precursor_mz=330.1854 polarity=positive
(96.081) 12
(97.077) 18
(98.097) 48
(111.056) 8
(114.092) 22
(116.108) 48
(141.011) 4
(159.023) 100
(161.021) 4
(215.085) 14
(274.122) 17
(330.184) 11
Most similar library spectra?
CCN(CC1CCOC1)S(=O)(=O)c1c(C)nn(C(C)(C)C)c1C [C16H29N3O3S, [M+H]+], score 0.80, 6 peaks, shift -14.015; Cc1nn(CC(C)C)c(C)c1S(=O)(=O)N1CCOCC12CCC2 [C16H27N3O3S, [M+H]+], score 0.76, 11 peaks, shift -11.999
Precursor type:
[M+H]+
Composition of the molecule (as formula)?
C15H27N3O3S
Which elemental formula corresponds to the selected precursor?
C15H28N3O3S+
Assign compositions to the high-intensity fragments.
159.023 C5H7N2O2S+, 116.108 C6H14NO+, 114.092 C6H12NO+, 98.097 C6H12N+, 97.077 C5H9N2+
Output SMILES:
Cc1nn(CC(C)C)c(C)c1S(=O)(=O)N1CC(C)C(CO)C1
Name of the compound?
[(3S,4S)-1-{[3,5-dimethyl-1-(2-methylpropyl)-1H-pyrazol-4-yl]sulfonyl}-4-methylpyrrolidin-3-yl]methanol
MS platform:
Bruker timsTOF Pro 2
CE:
40 eV
Collision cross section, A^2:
178.0
